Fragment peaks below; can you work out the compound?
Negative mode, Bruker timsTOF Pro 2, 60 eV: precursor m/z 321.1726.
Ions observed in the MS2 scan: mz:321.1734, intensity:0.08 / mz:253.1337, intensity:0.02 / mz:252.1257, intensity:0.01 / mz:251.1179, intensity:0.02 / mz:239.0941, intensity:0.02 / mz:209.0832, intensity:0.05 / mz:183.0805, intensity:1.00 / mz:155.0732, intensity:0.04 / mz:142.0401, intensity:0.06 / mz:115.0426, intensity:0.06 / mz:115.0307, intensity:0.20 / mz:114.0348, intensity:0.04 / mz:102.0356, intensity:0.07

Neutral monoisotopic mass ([M-H]-): 321.1726 + 1.0073 = 322.1799 Da
formula_candidates=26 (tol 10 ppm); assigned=C19H22N4O; error=+1.6 ppm; rdbe=11
Given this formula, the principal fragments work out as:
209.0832 C12H9N4-, loss of C7H12O
183.0805 C13H11O-, loss of C6H10N4
155.0732 C11H9N-, loss of C8H12N3O
142.0401 C8H4N3-, loss of C11H17NO
115.0426 C8H5N-, loss of C11H16N3O
114.0348 C8H4N-, loss of C11H17N3O
102.0356 C7H4N-, loss of C12H17N3O
Verdict: 3-cyclopropyl-5-(4-{octahydrocyclopenta[c]pyrrole-2-carbonyl}phenyl)-1H-1,2,4-triazole, formula C19H22N4O, SMILES O=C(c1ccc(-c2nc(C3CC3)n[nH]2)cc1)N1CC2CCCC2C1.
